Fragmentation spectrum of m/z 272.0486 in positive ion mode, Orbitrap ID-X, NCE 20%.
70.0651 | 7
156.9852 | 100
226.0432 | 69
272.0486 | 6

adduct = [M+H]+
candidate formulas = C12H11ClFNO3 (+0.6 ppm), C8H12F2NO5P (-2.9 ppm), C10H7F2N3O4 (+3.2 ppm), C8H9F4N3OS (+4.0 ppm), C15H10ClNO2 (+4.9 ppm); 17 CHNOPSFCl formulas within 5 ppm
formula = C12H11ClFNO3
fragments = 226.0432 C11H10ClFNO+, 156.9852 C7H3ClFO+, 70.0651 C4H8N+
neutral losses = CH2O2 (formic acid (or H2O + CO)) to 226.0432
diagnostic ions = 70.0651 = pyrrolinium (proline/pyrrolidine immonium)
smiles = O=C(O)C1CCCN1C(=O)c1cccc(F)c1Cl
